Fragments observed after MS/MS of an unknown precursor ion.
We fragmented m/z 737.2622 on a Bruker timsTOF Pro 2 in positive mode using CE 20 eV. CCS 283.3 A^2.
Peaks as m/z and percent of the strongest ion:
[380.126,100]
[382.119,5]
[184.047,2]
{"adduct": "[2M+Na]+", "neutral_mass": "357.1356", "precursor_ion": "C36H40Cl2N10NaO2+", "formula": "C18H20ClN5O", "rdbe": "11", "groups": "aniline nitrogen; urea; benzene ring; piperazine; aryl chloride", "smiles": "C1CN(C(=O)Nc2ccc(C3CC3)nn2)CCN1c1ccccc1Cl"}
